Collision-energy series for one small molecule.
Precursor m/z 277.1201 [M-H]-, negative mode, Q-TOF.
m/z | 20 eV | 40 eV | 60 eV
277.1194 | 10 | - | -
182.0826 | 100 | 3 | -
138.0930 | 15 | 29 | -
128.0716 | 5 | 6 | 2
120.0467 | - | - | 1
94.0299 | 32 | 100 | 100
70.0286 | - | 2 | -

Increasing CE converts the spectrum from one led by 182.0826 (C9H12NO3-) to one led by 94.0299 (C5H4NO-).
{"fragments": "182.0826 C9H12NO3-; 138.0930 C8H12NO-; 94.0299 C5H4NO-", "formula": "C14H18N2O4", "smiles": "O=C(O)C1CCCN(C(=O)CCn2ccccc2=O)C1"}
